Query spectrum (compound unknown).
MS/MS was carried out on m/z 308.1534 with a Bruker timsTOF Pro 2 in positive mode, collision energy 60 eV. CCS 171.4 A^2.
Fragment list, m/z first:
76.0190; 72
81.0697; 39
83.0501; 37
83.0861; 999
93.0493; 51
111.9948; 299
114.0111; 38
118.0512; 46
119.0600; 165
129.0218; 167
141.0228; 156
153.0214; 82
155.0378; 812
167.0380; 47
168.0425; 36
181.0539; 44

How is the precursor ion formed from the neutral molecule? [M+H]+. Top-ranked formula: C16H22ClN3O. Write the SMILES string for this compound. CCC1(C(=O)N2CCN(c3ccc(Cl)cn3)CC2)CCC1.
